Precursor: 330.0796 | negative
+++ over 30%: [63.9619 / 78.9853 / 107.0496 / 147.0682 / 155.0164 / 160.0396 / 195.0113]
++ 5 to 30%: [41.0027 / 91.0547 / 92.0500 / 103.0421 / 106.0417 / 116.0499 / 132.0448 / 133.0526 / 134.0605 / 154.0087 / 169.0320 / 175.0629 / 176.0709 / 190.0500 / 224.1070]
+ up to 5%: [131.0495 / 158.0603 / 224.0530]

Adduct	[M-H]-
Neutral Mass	331.0878
Formula	C17H17NO4S
Fragments	195.0113 C9H7O3S-; 160.0396 C9H6NO2-; 155.0164 C7H7O2S-; 147.0682 C9H9NO-; 133.0526 C8H7NO-; 107.0496 C7H7O-; 78.9853 CH3O2S-; 63.9619 O2S-
Smiles	CC(=O)Nc1ccc(C(=O)CS(=O)(=O)c2ccc(C)cc2)cc1
Instrument	Orbitrap ID-X
Collision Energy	NCE 60
